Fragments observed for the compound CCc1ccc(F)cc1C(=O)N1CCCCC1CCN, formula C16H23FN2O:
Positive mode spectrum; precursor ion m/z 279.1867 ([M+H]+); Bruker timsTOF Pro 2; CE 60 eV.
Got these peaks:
peaks = [
    (103.055, 100, "C8H7+"),
    (77.039, 58, "C6H5+"),
    (133.045, 54, "C9H6F+"),
    (109.045, 41, "C7H6F+"),
    (151.056, 27, "C9H8FO+"),
    (123.061, 19, "C8H8F+"),
    (97.045, 6, "C6H6F+"),
    (102.047, 6, "C8H6+")
]
CCS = 168.2
